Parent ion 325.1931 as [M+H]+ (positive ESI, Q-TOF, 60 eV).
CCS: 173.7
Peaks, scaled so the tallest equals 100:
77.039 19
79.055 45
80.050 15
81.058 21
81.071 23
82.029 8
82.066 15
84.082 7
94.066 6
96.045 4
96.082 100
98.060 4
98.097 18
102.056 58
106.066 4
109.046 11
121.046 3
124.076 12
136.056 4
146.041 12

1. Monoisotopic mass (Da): 324.1849
2. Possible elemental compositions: C10H25FN8OS (+0.7 ppm), C12H29ClN6S (-1.5 ppm), C17H25FN2O3 (+2.8 ppm), C14H29FN2O3S (-7.6 ppm), C22H25FO (-9.6 ppm); 28 CHNOPSFCl formulas within 10 ppm
3. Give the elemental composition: C17H25FN2O3
4. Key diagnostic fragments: 109.046 = fluorobenzyl, 84.082 = tetrahydropyridinium (piperidine type)
5. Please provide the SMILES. COCC1CCCN(C(=O)NCC(OC)c2ccc(F)cc2)C1
